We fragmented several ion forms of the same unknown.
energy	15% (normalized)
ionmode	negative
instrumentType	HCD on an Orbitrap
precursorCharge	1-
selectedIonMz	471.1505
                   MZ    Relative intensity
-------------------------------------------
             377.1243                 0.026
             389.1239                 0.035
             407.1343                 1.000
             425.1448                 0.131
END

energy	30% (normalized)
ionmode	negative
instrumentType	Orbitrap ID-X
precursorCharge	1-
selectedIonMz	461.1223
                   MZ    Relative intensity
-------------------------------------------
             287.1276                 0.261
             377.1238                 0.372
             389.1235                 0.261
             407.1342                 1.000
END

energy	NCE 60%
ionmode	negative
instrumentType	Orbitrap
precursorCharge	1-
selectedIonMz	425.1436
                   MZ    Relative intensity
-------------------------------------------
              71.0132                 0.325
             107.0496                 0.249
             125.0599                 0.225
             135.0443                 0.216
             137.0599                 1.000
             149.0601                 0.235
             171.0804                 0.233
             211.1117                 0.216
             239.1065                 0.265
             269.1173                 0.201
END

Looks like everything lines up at 426.1523 from 471.1505 as [M+HCOO]-, 426.1529 from 461.1223 as [M+Cl]-, 426.1509 from 425.1436 as [M-H]- neutral.
formula: C20H26O10
fragments: from the [M-H]- precursor, 149.0601 C9H9O2-; 137.0599 C8H9O2-; 125.0599 C7H9O2-; 107.0496 C7H7O-; 71.0132 C3H3O2-
np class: Terpenoids; Triterpenoids
smiles: CC1=CC(=O)C(O)C2(C)C1CC1OC(=O)C(O)C3(O)C4(CO)OCC13C2C(O)C4O
name: yadanziolide A
